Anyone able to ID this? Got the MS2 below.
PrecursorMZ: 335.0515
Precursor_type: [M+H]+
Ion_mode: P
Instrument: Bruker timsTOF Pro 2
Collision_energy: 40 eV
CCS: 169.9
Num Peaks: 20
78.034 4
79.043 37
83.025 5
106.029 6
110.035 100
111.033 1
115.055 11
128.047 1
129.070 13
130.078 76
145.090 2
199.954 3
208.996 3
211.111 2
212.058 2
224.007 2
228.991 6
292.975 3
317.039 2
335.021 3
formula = C14H15BrN4O
smiles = Cc1cc2c(cc1Br)CN(C(=O)c1ncn(C)n1)CC2
